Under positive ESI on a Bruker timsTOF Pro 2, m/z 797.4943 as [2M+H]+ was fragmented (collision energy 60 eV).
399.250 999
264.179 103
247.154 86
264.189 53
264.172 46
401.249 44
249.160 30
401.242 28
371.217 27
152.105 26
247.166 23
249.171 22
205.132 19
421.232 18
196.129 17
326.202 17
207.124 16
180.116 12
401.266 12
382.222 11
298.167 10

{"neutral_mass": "398.2430", "formula": "C21H30N6O2", "groups": "amide; methoxy; secondary amine; pyridine; pyrrolidine; pyrimidine", "name": "4-[(3R)-3-{[1-(2-methoxypyridin-4-yl)ethyl]amino}pyrrolidin-1-yl]-N,N,5,6-tetramethylpyrimidine-2-carboxamide", "smiles": "COc1cc(C(C)NC2CCN(c3nc(C(=O)N(C)C)nc(C)c3C)C2)ccn1"}
